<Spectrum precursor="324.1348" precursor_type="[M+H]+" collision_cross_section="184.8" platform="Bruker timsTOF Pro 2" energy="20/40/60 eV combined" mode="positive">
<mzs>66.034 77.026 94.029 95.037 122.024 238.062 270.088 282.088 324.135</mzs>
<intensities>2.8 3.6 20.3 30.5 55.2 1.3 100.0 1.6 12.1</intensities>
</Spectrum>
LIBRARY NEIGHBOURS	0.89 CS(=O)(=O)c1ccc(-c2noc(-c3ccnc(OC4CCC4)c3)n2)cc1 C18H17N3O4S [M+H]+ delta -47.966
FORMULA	C18H17N3O3
GROUPS	methoxy, benzene ring, pyridine
SMILES	COc1ccccc1-c1noc(-c2ccnc(OC3CCC3)c2)n1
